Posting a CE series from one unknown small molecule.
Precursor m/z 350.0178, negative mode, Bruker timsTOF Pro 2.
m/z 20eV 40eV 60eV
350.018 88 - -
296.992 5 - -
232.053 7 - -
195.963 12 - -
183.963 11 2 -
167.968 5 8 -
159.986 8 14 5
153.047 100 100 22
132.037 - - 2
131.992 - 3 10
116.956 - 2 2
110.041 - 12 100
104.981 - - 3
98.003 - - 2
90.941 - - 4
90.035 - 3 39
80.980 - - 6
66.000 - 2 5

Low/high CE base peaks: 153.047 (C7H6FN2O-) / 110.041 (C6H5FN-).
adduct	[M-H]-
formula	C15H11ClFN3O2S
smiles	NC(=O)c1cc(NCc2cnoc2-c2ccc(Cl)s2)ccc1F
